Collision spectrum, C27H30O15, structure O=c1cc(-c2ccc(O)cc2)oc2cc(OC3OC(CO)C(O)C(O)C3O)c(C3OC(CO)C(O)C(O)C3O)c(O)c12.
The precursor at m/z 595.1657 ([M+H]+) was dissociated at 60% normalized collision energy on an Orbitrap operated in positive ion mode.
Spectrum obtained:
# m/e, Relative, Ion
85.028, 3, C4H5O2+
121.028, 3, 
165.019, 3, 
267.065, 8, C16H11O4+
270.053, 3, C15H10O5+
271.060, 7, C15H11O5+
281.081, 10, C17H13O4+
283.060, 100, C16H11O5+
284.068, 6, C16H12O5+
295.060, 12, C17H11O5+
305.081, 3, 
309.076, 32, C18H13O5+
313.071, 53, C17H13O6+
321.076, 3, C19H13O5+
323.091, 19, 
333.076, 5, 
337.070, 12, C19H13O6+
349.070, 12, C20H13O6+
361.070, 8, C21H13O6+
379.081, 4, C21H15O7+
